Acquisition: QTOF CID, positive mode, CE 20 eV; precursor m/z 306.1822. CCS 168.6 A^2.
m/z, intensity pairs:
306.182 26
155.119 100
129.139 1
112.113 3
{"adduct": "[M+H]+", "formula": "C16H23N3O3", "fragments": "155.119 C8H15N2O+; 112.113 C7H14N+", "smiles": "CN1CCC(CNC(=O)NCc2cccc3c2OCO3)CC1"}
